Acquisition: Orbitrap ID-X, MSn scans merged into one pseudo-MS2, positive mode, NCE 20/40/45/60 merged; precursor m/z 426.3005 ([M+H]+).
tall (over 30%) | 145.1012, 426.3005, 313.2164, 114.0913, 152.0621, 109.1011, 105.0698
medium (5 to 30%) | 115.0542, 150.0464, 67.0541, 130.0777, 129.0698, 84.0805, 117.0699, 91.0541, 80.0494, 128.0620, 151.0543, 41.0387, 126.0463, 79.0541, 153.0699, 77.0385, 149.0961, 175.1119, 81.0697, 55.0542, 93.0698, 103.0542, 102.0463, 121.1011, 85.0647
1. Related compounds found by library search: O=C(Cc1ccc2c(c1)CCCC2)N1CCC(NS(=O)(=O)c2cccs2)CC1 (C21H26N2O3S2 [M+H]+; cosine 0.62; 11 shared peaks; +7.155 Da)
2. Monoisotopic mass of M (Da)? 425.2930
3. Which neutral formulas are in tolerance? C27H39NO3 (+0.5 ppm), C20H39N7OS (-1.1 ppm), C20H45ClN3O2P (-1.3 ppm), C21H45Cl2N3O (-1.8 ppm), C19H43N3O5S (+2.1 ppm); 18 CHNOPSFCl formulas within 5 ppm
4. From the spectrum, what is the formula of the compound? C27H39NO3
5. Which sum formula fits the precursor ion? C27H40NO3+
6. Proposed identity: Jervine
7. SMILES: CC1CNC2C(C1)OC1(CCC3C(=C1C)C(=O)C1C3CC=C3CC(O)CCC31C)C2C
8. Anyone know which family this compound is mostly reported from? Melanthiaceae
